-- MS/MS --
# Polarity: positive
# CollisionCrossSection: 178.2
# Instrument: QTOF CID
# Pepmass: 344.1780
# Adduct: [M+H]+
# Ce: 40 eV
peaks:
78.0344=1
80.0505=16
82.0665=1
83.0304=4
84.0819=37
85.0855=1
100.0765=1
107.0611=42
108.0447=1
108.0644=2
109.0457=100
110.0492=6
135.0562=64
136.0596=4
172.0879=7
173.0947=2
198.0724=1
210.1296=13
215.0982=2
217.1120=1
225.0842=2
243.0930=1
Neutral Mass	343.1696
Diagnostic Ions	109.0457 = fluorobenzyl, 84.0819 = tetrahydropyridinium (piperidine type)
Formula	C19H22FN3O2
Rdbe	10
Smiles	O=C(c1c[nH]nc1C1CC1)N1CCCC(OCc2ccccc2F)C1
Name	(3S)-1-(3-cyclopropyl-1H-pyrazole-4-carbonyl)-3-[(2-fluorophenyl)methoxy]piperidine
